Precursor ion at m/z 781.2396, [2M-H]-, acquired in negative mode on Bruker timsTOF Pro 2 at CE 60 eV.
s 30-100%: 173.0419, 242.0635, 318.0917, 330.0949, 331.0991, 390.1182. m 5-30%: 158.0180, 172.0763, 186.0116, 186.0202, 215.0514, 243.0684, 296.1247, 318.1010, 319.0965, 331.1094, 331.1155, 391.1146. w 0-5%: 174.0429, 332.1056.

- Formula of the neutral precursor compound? C20H19F2NO5
- Which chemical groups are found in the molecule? carboxylic acid, amide, methoxy, benzene ring, pyrrolidine
- Candidate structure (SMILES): COc1cc(C(=O)N2C(C(=O)O)CCC2c2ccccc2)ccc1OC(F)F
